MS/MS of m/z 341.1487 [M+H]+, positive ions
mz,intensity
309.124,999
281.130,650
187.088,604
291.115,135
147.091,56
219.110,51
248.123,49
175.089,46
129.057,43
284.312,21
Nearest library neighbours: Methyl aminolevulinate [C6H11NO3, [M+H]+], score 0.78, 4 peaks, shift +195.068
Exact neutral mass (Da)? 340.1423
Which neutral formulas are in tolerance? C19H20N2O4 (-2.6 ppm), C16H21FN2O5 (-6.0 ppm), C12H22F2N4O3S (+9.9 ppm); 63 CHNOPSFCl formulas within 10 ppm
Based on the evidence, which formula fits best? C19H20N2O4
Observed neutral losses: CH4O (methanol) to 309.124
Structure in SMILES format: COCN1C(=O)CCc2cc(NC(=O)COc3ccccc3)ccc21
MS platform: Bruker timsTOF Pro 2
CE: 20 eV
CCS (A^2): 190.2
